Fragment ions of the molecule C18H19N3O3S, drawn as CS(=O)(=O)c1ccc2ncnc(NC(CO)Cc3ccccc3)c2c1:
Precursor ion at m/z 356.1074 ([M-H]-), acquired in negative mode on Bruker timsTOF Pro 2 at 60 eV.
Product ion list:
No.	Product m/z	Int. %
1	169.064	100
2	143.049	78
3	248.051	58
4	156.057	47
5	221.039	27
6	168.057	18
7	233.027	18
8	170.036	13
